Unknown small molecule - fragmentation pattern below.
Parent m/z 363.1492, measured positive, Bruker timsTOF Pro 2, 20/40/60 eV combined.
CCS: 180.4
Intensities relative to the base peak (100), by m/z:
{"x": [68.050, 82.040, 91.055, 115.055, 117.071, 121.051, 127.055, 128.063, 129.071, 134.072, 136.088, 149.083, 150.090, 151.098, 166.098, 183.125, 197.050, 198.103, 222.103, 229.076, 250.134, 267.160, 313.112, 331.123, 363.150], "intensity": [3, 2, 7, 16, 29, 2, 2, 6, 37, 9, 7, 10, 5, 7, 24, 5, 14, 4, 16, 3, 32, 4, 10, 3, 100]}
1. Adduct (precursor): [M+H]+
2. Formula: C17H22N4O3S
3. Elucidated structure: C1CC(NS(=O)(=O)C2Cc3ccccc3C2)c2nc(COC)nn2C1
4. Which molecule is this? N-[2-(methoxymethyl)-5H,6H,7H,8H-[1,2,4]triazolo[1,5-a]pyridin-8-yl]-2,3-dihydro-1H-indene-2-sulfonamide
